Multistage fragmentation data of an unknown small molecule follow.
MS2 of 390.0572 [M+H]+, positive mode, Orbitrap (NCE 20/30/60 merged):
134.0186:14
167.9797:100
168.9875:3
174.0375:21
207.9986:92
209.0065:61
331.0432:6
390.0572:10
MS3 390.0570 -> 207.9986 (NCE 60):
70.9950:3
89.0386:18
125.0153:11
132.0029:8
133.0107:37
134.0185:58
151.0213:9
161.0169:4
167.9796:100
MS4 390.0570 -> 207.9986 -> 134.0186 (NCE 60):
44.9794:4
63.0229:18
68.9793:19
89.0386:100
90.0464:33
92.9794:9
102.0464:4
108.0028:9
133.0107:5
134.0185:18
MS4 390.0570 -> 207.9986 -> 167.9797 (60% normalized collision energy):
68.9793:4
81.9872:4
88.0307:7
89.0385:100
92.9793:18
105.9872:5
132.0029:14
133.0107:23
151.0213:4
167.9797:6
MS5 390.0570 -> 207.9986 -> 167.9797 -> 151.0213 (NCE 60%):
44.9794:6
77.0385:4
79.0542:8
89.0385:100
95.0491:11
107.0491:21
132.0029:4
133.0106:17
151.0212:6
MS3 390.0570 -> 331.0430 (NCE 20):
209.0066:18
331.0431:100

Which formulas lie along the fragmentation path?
C19H17ClNO4S+ -(C9H10O4)-> C10H7ClNS+ -(C2H2N)-> C8H5ClS+
C19H17ClNO4S+ -(C2H3O2)-> C17H14ClNO2S+
Formula	C19H16ClNO4S
Smiles	Cc1cc(OCc2nc(-c3ccccc3Cl)cs2)ccc1OCC(=O)O
